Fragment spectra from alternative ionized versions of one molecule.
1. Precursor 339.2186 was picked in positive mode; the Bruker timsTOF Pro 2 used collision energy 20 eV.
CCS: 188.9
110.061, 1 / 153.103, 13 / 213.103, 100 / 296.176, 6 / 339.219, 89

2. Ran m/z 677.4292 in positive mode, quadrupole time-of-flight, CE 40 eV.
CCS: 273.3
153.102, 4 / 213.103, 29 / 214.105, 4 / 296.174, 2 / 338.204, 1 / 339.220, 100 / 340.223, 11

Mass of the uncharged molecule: 338.2113 from 339.2186 as [M+H]+, 338.2110 from 677.4292 as [2M+H]+.
formula	C20H26N4O
fragments	from the [M+H]+ precursor, 296.176 C18H22N3O+; 213.103 C13H13N2O+; 153.103 C8H13N2O+
smiles	Cc1cc(C(=O)N2CCC3(CN(C)C3)C2)c(C)n1Cc1ccncc1
name	6-{2,5-dimethyl-1-[(pyridin-4-yl)methyl]-1H-pyrrole-3-carbonyl}-2-methyl-2,6-diazaspiro[3.4]octane
